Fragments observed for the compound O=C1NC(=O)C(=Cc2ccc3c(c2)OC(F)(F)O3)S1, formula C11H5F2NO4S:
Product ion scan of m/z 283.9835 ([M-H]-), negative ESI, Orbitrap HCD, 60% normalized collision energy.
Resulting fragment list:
41.998:100, 137.006:48, 146.991:43, 118.996:39, 212.982:36, 134.991:17, 181.010:16
